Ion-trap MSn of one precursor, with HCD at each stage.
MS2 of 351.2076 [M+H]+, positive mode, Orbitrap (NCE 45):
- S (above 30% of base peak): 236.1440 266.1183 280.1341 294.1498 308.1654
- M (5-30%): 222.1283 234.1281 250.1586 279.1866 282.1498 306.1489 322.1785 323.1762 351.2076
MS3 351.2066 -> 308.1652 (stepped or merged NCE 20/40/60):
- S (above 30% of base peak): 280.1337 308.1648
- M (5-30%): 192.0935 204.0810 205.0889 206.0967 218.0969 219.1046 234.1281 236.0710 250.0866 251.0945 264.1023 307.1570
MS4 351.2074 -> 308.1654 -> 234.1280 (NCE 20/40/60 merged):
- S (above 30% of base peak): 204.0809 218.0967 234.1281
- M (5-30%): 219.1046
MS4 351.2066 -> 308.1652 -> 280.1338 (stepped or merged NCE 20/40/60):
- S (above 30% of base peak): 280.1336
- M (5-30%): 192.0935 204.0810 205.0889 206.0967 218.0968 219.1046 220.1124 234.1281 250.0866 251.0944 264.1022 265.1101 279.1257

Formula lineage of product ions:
C22H27N2O2+ -(C2H5N)-> C20H22NO2+ -(C3H6O2)-> C17H16N+
C22H27N2O2+ -(C2H5N)-> C20H22NO2+ -(C2H4)-> C18H18NO2+
FORMULA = C22H26N2O2
NAME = vinpocetine
SMILES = CCOC(=O)C1=CC2(CC)CCCN3CCc4c(n1c1ccccc41)C32
